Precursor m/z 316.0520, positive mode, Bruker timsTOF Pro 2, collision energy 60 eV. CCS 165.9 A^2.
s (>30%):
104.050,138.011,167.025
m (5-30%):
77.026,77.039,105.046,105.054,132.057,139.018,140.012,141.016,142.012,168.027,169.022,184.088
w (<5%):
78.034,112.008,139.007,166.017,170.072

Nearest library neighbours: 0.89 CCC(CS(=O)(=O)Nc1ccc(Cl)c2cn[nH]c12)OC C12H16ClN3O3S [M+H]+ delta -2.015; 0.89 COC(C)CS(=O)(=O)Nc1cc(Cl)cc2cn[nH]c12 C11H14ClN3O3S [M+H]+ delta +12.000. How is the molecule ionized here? [M+H]+. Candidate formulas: C19H10NO2P (-0.6 ppm), C12H14ClN3O3S (+0.9 ppm), C9H9F4N3O5 (-9.9 ppm); 69 CHNOPSFCl formulas within 10 ppm. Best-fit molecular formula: C12H14ClN3O3S. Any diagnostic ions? 77.039 = phenyl. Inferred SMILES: COCC1(S(=O)(=O)Nc2ccc(Cl)c3cn[nH]c23)CC1. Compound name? N-(4-chloro-1H-indazol-7-yl)-1-(methoxymethyl)cyclopropane-1-sulfonamide.
